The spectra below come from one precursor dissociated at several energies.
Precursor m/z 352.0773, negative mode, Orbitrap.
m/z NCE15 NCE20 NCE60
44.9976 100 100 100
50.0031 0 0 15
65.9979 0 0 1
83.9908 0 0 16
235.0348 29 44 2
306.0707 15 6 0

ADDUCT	[M+HCOO]-
FORMULA	C14H14FN3O2S
SMILES	CCNC(=O)c1nc(C(=O)NCc2ccccc2F)cs1
